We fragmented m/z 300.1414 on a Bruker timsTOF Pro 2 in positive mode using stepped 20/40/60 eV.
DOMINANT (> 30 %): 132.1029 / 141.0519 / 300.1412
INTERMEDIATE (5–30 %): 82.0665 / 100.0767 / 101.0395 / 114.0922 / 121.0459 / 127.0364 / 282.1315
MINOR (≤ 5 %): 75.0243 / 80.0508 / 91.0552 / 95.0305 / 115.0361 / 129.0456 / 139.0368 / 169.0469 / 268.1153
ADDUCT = [M+H]+
FORMULA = C15H19F2NO3
SMILES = COC1CC(CO)N(C(=O)CCc2cccc(F)c2F)C1
